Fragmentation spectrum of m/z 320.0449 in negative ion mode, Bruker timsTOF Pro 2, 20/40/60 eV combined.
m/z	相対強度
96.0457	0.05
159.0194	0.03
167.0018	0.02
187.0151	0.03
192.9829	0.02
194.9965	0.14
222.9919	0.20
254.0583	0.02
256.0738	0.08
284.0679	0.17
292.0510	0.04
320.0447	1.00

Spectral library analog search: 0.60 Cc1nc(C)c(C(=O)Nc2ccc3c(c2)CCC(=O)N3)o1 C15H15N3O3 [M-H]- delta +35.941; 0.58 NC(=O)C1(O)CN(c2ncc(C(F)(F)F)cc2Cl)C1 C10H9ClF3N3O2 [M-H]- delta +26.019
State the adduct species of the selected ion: [M-H]-
Composition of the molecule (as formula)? C14H12ClN3O4
Deduced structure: C1Oc2cc(NC(=O)c3oc(C)nc3C)c(Cl)cc2NC1=O
Can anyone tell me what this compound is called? N-(6-chloro-3-oxo-3,4-dihydro-2H-1,4-benzoxazin-7-yl)-2,4-dimethyl-1,3-oxazole-5-carboxamide
